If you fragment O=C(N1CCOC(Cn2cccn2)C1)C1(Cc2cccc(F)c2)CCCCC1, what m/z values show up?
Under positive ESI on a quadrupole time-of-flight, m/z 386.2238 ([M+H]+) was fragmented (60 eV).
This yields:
mz,intensity
83.030,4
95.086,3
103.055,5
109.045,100
123.061,11
135.061,7
149.077,2
Ion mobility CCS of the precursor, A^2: 183.5
